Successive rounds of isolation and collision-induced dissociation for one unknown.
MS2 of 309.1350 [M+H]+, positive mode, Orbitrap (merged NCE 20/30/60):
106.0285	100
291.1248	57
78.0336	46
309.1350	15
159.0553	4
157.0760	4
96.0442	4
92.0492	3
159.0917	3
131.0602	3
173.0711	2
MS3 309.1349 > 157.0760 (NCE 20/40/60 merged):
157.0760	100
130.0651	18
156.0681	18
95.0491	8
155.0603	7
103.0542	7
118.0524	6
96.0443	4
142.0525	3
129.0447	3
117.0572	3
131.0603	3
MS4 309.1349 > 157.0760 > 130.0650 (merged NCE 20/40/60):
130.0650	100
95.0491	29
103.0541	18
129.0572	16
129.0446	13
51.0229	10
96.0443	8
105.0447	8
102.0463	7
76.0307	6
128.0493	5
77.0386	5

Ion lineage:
C17H17N4O2+ -(C7H8N2O2)-> C10H9N2+ -(CHN)-> C9H8N+
1. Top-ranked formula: C17H16N4O2
2. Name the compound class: Pyrazoles
3. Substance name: nifenazone
4. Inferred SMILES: c1(=O)c(NC(=O)c2cccnc2)c(C)n(C)n1-c1ccccc1
